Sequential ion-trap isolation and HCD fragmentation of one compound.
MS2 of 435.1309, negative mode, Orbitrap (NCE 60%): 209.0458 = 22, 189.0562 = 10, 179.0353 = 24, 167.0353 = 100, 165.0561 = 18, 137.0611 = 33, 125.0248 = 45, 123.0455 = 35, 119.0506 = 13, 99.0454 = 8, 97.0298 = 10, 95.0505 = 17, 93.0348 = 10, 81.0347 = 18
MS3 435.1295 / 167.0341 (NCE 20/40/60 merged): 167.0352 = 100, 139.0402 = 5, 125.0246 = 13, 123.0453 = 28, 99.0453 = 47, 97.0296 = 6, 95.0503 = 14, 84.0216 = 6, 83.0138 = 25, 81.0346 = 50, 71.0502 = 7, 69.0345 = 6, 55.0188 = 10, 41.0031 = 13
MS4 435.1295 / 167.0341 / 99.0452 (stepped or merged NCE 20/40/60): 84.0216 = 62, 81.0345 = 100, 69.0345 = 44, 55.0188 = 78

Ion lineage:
C21H23O10-, minus C13H16O6 gives C8H7O4-, minus C3O2 gives C5H7O2-
Which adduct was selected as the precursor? [M-H]-. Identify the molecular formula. C21H24O10. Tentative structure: c1(O)ccc(CCC(=O)c2c(O)cc(O)c(C3OC(CO)C(O)C(O)C3O)c2O)cc1. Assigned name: Nothofagin.
